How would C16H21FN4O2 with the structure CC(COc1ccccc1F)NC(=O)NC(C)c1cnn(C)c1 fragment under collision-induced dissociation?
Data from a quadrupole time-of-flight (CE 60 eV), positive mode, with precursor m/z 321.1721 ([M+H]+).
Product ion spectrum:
**intense (over 30%)** 109.0765 [C6H9N2+]
**moderate (5 to 30%)** 82.0657; 83.0609 [C4H7N2+]
**faint (up to 5%)** 80.0500 [C5H6N+]; 83.0299 [C5H4F+]; 94.0530 [C5H6N2+]; 125.0400 [C7H6FO+]
